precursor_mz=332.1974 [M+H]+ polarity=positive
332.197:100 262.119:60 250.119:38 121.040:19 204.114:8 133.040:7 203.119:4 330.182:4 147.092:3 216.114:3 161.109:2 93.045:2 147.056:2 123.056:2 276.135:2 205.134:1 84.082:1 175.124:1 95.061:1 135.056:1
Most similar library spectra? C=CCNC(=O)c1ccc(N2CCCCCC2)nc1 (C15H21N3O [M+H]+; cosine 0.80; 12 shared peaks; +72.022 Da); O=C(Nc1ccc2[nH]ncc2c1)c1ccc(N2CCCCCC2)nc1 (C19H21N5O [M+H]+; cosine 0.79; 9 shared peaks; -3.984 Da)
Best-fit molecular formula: C18H25N3O3
Functional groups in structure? carboxylic acid; amide; pyridine; piperidine; pyrrolidine
Report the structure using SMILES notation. CC1CCCCN1c1cc(C(=O)N2CCC(C)(C(=O)O)C2)ccn1
MS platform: Bruker timsTOF Pro 2
Energy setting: 40 eV
Collision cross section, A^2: 183.8
